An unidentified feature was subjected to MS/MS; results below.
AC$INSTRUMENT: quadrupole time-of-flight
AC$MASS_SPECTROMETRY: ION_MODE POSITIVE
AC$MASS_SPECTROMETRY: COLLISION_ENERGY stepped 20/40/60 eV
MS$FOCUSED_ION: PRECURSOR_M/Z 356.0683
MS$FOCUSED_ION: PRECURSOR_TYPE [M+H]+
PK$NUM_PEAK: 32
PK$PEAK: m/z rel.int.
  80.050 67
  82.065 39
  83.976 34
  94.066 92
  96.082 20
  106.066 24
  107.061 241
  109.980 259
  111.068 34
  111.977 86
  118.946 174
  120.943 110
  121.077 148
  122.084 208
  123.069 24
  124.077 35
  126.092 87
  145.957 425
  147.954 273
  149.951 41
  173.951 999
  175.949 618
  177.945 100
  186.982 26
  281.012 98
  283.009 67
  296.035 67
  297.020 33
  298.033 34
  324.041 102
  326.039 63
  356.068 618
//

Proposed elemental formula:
C14H15Cl2N5O2
Give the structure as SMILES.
c1c(C2CN(C(=O)c3c(Cl)cncc3Cl)CC2OC)nnn1C
